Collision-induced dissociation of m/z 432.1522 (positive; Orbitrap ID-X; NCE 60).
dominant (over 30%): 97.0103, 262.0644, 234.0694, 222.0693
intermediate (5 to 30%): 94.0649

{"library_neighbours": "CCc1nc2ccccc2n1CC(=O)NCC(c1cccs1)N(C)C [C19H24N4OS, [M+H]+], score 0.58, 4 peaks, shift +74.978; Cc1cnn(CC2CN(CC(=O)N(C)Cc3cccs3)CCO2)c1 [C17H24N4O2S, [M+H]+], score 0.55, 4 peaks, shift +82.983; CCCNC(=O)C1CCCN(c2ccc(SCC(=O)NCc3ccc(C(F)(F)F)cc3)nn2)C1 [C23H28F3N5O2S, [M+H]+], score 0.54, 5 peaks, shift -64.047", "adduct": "[M+H]+", "formula": "C20H25N5O2S2", "smiles": "O=C(CSc1ccc(N2CCCC(C(=O)NC3CC3)C2)nn1)NCc1cccs1", "name": "N-CYCLOPROPYL-1-{6-[({[(THIOPHEN-2-YL)METHYL]CARBAMOYL}METHYL)SULFANYL]PYRIDAZIN-3-YL}PIPERIDINE-3-CARBOXAMIDE"}
